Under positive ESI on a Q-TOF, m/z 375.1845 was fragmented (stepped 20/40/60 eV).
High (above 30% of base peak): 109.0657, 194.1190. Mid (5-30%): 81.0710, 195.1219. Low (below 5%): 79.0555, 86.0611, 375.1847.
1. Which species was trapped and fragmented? [M+H]+
2. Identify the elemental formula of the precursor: C21H28ClN2O2+
3. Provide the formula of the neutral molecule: C21H27ClN2O2
4. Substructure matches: amide, lactam, benzene ring, aryl chloride
5. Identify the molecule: rac-1-[(1R,2S)-2-{3-[(2-chlorophenyl)methyl]azetidine-1-carbonyl}cyclohexyl]pyrrolidin-2-one
6. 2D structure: O=C(C1CCCCC1N1CCCC1=O)N1CC(Cc2ccccc2Cl)C1
